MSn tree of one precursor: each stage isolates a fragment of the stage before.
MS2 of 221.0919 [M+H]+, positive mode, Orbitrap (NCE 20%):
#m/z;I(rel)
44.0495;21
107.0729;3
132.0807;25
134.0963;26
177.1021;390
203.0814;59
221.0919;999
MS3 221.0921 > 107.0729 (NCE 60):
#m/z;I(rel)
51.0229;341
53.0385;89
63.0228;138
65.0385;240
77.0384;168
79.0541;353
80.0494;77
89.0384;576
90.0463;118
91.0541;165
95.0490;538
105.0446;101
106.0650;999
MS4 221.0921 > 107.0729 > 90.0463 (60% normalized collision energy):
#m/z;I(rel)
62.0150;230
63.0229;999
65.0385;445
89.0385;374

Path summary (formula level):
C11H13N2O3+ -(C4H4NO3)-> C7H9N+ -(H3N)-> C7H6+
Formula	C11H12N2O3
Smiles	Cc1cc(C(=O)O)ccc1N1CCNC1=O
